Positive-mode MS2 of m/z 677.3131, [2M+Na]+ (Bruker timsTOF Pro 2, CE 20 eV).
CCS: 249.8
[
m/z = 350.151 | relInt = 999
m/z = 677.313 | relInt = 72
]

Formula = C15H25N3O3S
Precursor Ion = C30H50N6NaO6S2+
